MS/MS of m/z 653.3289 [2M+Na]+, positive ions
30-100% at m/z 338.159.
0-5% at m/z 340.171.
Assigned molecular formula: C16H21N5O2. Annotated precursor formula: C32H42N10NaO4+. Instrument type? Bruker timsTOF Pro 2. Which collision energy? 20/40/60 eV combined. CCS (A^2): 254.8.
